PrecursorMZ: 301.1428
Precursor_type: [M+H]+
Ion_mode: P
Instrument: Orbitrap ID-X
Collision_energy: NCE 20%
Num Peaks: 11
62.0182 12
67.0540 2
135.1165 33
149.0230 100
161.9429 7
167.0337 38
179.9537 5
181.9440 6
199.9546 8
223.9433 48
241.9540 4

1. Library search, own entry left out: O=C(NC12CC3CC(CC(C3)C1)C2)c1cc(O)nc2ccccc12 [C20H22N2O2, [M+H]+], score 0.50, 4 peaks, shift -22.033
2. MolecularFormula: C18H20O4
3. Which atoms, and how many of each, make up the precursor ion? C18H21O4+
4. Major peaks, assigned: 167.0337 C8H7O4+, 149.0230 C8H5O3+, 135.1165 C10H15+
5. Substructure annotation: carboxylic acid, ester, benzene ring
6. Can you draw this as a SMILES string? O=C(O)c1ccccc1C(=O)OC1CC2CC1C1CCCC21
